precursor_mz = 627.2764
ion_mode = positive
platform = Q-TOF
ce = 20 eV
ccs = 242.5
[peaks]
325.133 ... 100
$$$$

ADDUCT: [2M+Na]+
FORMULA: C17H19FN2O2
FRAGMENTS: 325.133 C17H19FN2NaO2+
